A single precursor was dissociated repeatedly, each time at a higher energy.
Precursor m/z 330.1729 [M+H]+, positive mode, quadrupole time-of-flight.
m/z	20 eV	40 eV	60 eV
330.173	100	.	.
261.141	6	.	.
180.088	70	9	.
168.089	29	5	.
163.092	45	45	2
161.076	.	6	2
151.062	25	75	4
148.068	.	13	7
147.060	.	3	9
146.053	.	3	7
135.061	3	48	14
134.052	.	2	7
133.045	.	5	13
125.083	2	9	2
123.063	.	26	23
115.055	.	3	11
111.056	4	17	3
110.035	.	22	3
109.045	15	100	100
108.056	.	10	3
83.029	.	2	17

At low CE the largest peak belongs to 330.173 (C17H21FN5O+); by high CE, 109.045 (C7H6F+) is largest.
1. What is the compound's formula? C17H20FN5O
2. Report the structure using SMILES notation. O=C(NCC1(Cc2ccc(F)cc2)CC1)N1CCn2ncnc2C1
